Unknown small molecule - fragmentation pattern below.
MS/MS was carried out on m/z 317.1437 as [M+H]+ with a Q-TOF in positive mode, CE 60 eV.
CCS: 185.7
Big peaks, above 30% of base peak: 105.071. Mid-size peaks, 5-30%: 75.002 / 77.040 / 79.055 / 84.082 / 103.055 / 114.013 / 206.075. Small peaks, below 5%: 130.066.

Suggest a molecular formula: C16H20N4OS
Enter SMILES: Cc1ccc(Cc2nnc(NC(=O)CNCC3CC3)s2)cc1
Compound: 2-[(cyclopropylmethyl)amino]-N-{5-[(4-methylphenyl)methyl]-1,3,4-thiadiazol-2-yl}acetamide
